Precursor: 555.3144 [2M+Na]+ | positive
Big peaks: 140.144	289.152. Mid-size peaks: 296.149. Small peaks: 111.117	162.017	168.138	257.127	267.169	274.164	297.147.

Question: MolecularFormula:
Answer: C14H22N2O3
Question: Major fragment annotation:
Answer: 289.152 C14H22N2NaO3+, 257.127 C13H18N2NaO2+, 140.144 C9H18N+
Question: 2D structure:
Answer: COC(=O)c1cnoc1CN1CCCC1C(C)(C)C
Question: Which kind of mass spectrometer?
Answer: Bruker timsTOF Pro 2
Question: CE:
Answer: 20/40/60 eV combined
Question: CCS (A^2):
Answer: 291.3
